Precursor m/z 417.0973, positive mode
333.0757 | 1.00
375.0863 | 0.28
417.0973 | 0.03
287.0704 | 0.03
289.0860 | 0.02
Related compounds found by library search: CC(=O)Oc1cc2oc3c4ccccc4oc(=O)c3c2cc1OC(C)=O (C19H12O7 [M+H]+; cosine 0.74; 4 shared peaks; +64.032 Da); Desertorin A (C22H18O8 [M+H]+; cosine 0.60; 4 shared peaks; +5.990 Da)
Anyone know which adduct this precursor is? [M+H]+
Possible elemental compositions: C24H16O7 (+1.0 ppm), C19H23Cl2FN2OS (+1.9 ppm), C17H14ClFN8O2 (-2.9 ppm), C10H22F2N2O11S (-2.9 ppm); 134 CHNOPSFCl formulas within 5 ppm
Which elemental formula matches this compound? C24H16O7
Assign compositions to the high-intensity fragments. 375.0863 C22H15O6+; 333.0757 C20H13O5+
Give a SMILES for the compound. CC(=O)Oc1ccc2c(c1)Oc1cc(OC(C)=O)ccc1C21OC(=O)c2ccccc21
Chemical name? Fluorescein diacetate
MS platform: Orbitrap ID-X
Which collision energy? stepped or merged NCE 20/30/60
